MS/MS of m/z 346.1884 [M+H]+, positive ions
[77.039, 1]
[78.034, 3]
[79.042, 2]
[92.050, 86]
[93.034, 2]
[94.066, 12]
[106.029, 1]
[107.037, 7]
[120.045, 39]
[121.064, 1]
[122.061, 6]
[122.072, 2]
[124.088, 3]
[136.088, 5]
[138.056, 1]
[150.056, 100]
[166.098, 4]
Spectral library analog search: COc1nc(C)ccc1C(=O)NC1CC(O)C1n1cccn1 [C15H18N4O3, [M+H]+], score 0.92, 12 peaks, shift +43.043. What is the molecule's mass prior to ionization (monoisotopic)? 345.1801. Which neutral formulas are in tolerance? C17H23N5O3 (+3.0 ppm), C17H31NO2S2 (+4.4 ppm), C12H29FN3O5P (-5.1 ppm), C12H21F2N9O (-7.5 ppm), C11H28ClN5O5 (+9.3 ppm); 36 CHNOPSFCl formulas within 10 ppm. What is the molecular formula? C17H23N5O3. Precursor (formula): C17H24N5O3+. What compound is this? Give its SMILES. COc1nc(C)ccc1C(=O)N(C)CC1OCCC1c1nc(C)n[nH]1. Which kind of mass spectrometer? Bruker timsTOF Pro 2. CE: 60 eV. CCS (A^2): 184.6.
